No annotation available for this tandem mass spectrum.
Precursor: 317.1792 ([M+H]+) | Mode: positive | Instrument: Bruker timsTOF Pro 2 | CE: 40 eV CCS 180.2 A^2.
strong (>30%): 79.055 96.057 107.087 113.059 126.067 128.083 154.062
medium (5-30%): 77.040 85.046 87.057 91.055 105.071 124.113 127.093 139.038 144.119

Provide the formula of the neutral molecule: C14H22F2N4O2. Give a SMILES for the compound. C(CNC(=O)Nc1cn(C)nc1OC)C1CCC(F)(F)CC1. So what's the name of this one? 1-[2-(4,4-difluorocyclohexyl)ethyl]-3-(3-methoxy-1-methyl-1H-pyrazol-4-yl)urea.
